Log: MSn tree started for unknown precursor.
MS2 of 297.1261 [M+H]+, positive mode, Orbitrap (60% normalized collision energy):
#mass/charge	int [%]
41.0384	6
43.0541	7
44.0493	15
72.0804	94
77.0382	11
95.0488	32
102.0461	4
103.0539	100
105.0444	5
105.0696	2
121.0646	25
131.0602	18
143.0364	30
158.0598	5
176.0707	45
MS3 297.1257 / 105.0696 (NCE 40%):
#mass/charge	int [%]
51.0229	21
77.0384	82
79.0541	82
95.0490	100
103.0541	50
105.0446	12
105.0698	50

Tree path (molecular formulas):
C14H21N2O3S+, minus C6H12N2O3S gives C8H9+
Question: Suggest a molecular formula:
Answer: C14H20N2O3S
Question: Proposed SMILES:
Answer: C=Cc1ccc(S(=O)(=O)N(CCC)CC(=O)NC)cc1
